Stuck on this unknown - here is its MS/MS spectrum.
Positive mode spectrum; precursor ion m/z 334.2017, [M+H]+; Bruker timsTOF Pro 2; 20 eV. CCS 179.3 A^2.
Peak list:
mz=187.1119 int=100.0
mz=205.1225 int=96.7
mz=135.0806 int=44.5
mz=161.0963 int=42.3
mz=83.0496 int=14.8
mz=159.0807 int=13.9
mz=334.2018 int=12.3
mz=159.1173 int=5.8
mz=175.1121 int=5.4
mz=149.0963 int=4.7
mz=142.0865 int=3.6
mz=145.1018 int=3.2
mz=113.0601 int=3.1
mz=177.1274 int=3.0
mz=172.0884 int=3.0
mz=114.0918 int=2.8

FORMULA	C19H27NO4
SMILES	Cc1ccc(CNC(=O)C2CCOCC2)c(OCC2CCOC2)c1
